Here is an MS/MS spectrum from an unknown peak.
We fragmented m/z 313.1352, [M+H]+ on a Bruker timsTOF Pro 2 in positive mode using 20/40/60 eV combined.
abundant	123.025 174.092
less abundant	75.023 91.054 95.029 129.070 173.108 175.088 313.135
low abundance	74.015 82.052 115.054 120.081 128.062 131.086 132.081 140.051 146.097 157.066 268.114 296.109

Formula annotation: C18H17FN2O2. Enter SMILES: O=C1CCC(NC(=O)c2ccccc2F)C(c2ccccc2)N1. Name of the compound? rac-2-fluoro-N-[(2R,3S)-6-oxo-2-phenylpiperidin-3-yl]benzamide.
